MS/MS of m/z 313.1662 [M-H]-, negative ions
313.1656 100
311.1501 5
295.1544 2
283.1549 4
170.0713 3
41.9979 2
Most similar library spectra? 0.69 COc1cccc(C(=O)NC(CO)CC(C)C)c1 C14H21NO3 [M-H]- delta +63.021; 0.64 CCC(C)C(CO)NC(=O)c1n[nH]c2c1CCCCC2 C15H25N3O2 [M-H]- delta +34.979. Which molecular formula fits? C17H22N4O2. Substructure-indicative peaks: 41.9979 = cyanate. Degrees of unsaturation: 9. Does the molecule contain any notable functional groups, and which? amide; alcohol; aniline nitrogen; benzene ring; pyrimidine. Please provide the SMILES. CCC(C)C(CO)NC(=O)c1cccc(Nc2ncccn2)c1. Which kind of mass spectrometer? Orbitrap ID-X. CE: NCE 20.
